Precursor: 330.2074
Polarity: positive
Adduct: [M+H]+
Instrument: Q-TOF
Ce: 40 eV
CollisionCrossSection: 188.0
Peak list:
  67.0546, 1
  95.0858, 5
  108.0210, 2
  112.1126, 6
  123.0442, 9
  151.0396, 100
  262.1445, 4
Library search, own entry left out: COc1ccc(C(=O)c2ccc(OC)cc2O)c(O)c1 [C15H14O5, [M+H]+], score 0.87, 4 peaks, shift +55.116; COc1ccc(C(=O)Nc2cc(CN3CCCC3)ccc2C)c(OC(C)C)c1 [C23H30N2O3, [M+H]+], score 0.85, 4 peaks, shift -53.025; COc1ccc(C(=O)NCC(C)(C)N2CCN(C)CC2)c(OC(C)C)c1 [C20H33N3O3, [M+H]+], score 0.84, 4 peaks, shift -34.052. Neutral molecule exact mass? 329.1991. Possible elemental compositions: C10H28FN7O2S (-2.4 ppm), C20H27NO3 (+3.1 ppm), C10H25F2N7O3 (+4.3 ppm); 18 CHNOPSFCl formulas within 10 ppm. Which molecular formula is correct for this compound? C20H27NO3. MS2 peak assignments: 262.1445 C15H20NO3+, 151.0396 C8H7O3+, 123.0442 C7H7O2+, 112.1126 C7H14N+, 95.0858 C7H11+. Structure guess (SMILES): COc1cc(C(=O)N2CCCC2C2CC2)ccc1OC1CCCC1.
